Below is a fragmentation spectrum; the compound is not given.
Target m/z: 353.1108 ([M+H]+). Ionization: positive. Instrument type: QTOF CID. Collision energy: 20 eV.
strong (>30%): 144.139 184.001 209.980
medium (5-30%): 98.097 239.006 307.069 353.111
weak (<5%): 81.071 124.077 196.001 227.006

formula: C15H20N4O2S2
smiles: CCOC1CC(CCNC(=O)Nc2nnc(-c3ccsc3)s2)C1
